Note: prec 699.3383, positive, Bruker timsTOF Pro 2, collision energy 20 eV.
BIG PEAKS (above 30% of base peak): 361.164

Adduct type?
[2M+Na]+
Formula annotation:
C19H22N4O2
Which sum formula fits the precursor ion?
C38H44N8NaO4+
Label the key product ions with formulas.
361.164 C19H22N4NaO2+
Sum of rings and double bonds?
11
